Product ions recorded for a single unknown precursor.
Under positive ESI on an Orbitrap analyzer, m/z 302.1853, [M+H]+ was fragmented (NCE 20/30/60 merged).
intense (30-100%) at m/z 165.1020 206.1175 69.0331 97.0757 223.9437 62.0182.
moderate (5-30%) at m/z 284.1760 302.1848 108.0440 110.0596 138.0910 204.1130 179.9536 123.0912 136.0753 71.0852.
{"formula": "C17H23N3O2", "smiles": "CCOc1ccc(NC(=O)CC(C)n2nc(C)cc2C)cc1"}
